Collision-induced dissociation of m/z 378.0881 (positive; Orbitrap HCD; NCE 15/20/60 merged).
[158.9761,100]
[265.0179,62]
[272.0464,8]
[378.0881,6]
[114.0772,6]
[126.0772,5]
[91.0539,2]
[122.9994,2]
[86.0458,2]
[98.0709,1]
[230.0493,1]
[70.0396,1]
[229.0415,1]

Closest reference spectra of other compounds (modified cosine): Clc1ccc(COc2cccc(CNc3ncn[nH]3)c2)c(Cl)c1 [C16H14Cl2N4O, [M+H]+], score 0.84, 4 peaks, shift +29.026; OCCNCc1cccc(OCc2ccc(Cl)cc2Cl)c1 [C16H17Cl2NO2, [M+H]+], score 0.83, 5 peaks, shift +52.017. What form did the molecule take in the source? [M+H]+. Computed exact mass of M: 377.0810. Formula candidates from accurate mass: C17H17Cl2N5O (-0.5 ppm), C8H12F5N9OS (+0.7 ppm), C13H17F2N5O2S2 (+4.4 ppm), C9H15ClF3N7O4 (-4.7 ppm), C10H18F6NO5P (-4.9 ppm); 72 CHNOPSFCl formulas within 5 ppm. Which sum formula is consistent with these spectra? C17H17Cl2N5O. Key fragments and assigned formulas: 265.0179 C14H11Cl2O+, 158.9761 C7H5Cl2+, 126.0772 C4H8N5+, 114.0772 C3H8N5+. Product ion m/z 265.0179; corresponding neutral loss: C3H7N5. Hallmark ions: 91.0539 = benzyl/tropylium. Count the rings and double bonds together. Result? 11. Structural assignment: CCn1nnc(NCc2ccccc2OCc2ccc(Cl)cc2Cl)n1.
